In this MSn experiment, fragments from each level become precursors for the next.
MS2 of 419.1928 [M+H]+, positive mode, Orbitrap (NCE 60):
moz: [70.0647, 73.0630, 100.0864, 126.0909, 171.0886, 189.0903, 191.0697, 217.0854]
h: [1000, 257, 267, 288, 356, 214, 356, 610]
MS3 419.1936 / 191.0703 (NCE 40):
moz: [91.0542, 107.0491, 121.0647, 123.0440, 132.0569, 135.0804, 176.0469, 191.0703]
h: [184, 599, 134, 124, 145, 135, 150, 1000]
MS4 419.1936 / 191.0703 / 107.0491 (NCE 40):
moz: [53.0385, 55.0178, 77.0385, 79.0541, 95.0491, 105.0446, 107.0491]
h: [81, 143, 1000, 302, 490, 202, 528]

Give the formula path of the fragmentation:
C20H27N4O6+, minus C9H16N4O3 gives C11H11O3+
- Assigned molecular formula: C20H26N4O6
- What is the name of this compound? EiM08-08824
- Putative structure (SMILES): CCc1cc(=O)oc2cc(OC(C)C(=O)NC(CCCN=C(N)N)C(=O)O)ccc12
